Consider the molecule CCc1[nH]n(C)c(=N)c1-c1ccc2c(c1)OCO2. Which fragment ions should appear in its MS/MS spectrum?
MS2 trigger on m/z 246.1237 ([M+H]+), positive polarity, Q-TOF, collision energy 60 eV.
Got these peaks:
strong (>30%): 77.039 89.039 104.050 106.065 116.050 117.057 118.053 130.065 131.062 148.039 155.061 158.072
medium (5-30%): 103.054 119.058 142.053 143.062
